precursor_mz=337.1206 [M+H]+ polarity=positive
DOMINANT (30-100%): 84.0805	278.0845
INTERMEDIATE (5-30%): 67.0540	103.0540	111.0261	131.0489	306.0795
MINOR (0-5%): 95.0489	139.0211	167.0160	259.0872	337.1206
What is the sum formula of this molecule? C16H20N2O4S. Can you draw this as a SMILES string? CNC(=O)C1(NC(=O)C2Cc3ccccc3S2(=O)=O)CCCC1. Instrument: Orbitrap ID-X. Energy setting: NCE 15/20/60 merged.
